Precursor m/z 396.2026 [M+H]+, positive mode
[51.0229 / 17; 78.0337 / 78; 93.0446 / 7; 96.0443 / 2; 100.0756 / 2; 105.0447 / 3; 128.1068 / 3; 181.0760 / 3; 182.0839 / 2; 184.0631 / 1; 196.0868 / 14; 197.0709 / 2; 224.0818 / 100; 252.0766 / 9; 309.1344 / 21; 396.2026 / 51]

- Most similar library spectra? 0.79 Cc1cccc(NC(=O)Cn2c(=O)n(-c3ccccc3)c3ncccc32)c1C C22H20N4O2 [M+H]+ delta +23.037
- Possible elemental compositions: C21H25N5O3 (-1.1 ppm), C16H34ClN5S2 (+2.3 ppm), C15H30ClN5O5 (+4.5 ppm); 31 CHNOPSFCl formulas within 5 ppm
- What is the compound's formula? C21H25N5O3
- Give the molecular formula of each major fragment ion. 309.1344 C17H17N4O2+, 224.0818 C13H10N3O+, 196.0868 C12H10N3+, 78.0337 C5H4N+, 51.0229 C4H3+
- Substructure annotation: amide; tertiary amine; benzene ring; pyridine; morpholine; imidazole
- Name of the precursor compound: N-[3-(MORPHOLIN-4-YL)PROPYL]-2-{2-OXO-3-PHENYL-1H,2H,3H-IMIDAZO[4,5-B]PYRIDIN-1-YL}ACETAMIDE
- What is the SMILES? O=C(Cn1c(=O)n(-c2ccccc2)c2ncccc21)NCCCN1CCOCC1
- Instrument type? Orbitrap ID-X, MSn scans merged into one pseudo-MS2
- Collision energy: merged NCE 20/40/45/60
